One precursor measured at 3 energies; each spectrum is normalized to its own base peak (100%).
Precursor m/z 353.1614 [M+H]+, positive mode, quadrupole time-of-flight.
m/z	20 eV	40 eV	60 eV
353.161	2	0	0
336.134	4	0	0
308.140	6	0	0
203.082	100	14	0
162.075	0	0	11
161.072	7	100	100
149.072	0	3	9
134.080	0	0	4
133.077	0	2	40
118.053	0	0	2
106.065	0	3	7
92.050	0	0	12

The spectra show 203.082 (C11H11N2O2+) as the strongest signal at low energy, with 161.072 (C9H9N2O+) taking its place at high energy.
FORMULA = C19H20N4O3
SMILES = Cn1c(=O)n(CCC(=O)NC(C(N)=O)c2ccccc2)c2ccccc21
NAME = N-[carbamoyl(phenyl)methyl]-3-(3-methyl-2-oxo-2,3-dihydro-1H-1,3-benzodiazol-1-yl)propanamide
